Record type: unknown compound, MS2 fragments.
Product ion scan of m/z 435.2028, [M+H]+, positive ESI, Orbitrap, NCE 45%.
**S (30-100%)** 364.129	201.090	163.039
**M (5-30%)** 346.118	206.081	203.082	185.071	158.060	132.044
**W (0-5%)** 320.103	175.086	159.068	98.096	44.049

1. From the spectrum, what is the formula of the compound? C24H26N4O4
2. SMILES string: COC(=O)c1ccc(C(=O)NCc2nn(CCN3CCCC3)c(=O)c3ccccc23)cc1
